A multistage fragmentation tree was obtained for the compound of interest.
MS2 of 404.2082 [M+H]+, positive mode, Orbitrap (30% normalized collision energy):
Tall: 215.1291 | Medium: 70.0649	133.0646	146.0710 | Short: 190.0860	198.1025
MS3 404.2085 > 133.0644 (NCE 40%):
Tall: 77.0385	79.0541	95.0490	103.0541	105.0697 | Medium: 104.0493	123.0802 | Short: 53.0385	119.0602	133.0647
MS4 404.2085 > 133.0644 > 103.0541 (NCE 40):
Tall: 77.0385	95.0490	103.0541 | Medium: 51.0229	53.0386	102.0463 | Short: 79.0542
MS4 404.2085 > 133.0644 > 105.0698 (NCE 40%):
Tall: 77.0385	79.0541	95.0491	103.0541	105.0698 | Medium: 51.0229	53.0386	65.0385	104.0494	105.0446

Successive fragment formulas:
C23H26N5O2+ -(C14H17N5O)-> C9H9O+ -(CH2O)-> C8H7+
C23H26N5O2+ -(C14H17N5O)-> C9H9O+ -(CO)-> C8H9+
1. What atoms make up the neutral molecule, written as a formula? C23H25N5O2
2. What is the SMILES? Cc1cc(C)cc(C(=O)NCC(=O)N2CCCC2c2nc(-c3ccccc3)n[nH]2)c1
